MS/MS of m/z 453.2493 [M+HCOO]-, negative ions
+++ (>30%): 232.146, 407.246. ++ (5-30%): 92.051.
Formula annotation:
C24H32N4O2
Formula, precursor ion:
C25H33N4O4-
Structure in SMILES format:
CC(C)C(NC(=O)NC1CCN(CC(=O)Nc2ccccc2)CC1)c1ccccc1
Instrument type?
Bruker timsTOF Pro 2
Collision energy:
stepped 20/40/60 eV
Collision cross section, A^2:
217.8
